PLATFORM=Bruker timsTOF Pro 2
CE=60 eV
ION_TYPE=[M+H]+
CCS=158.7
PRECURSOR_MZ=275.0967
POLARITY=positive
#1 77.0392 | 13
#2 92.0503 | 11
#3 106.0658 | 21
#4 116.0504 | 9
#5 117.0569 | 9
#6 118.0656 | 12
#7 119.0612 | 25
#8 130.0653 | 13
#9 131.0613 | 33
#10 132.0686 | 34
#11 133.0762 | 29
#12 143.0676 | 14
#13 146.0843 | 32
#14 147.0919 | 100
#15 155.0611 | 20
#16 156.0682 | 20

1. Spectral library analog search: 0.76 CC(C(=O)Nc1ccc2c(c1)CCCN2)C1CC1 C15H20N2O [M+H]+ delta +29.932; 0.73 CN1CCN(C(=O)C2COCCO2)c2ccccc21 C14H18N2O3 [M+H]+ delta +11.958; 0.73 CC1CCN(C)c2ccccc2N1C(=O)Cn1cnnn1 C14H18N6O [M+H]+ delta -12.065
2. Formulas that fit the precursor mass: C8H17F2N2O4P (+0.1 ppm), C13H14N4OS (+2.2 ppm), C15H15ClN2O (+7.8 ppm); 31 CHNOPSFCl formulas within 10 ppm
3. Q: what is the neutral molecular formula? C13H14N4OS
4. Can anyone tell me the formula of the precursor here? C13H15N4OS+
5. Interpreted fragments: 147.0919 C9H11N2+; 132.0686 C8H8N2+; 131.0613 C8H7N2+
6. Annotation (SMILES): CCN1CCN(C(=O)c2csnn2)c2ccccc21
